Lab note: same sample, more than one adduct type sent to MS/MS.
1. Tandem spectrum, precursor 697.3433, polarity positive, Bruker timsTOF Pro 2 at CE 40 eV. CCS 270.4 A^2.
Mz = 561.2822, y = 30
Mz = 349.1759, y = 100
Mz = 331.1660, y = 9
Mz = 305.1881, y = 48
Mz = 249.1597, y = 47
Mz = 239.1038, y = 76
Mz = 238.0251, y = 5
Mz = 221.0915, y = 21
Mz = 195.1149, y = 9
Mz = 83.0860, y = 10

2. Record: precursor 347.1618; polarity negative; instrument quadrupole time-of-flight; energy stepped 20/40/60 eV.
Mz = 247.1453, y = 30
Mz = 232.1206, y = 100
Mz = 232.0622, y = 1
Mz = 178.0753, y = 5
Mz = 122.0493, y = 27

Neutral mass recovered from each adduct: 348.1680 from 697.3433 as [2M+H]+, 348.1691 from 347.1618 as [M-H]-.
Question: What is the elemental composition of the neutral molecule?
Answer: C18H24N2O5
Question: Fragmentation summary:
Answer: from the [2M+H]+ precursor, 349.1759 C18H25N2O5+, 249.1597 C14H21N2O2+, 239.1038 C11H15N2O4+, 221.0915 C11H13N2O3+, 83.0860 C6H11+
Question: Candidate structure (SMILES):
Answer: COc1ccc(NC(=O)C(C)C(=O)O)cc1NC(=O)C1CCCCC1
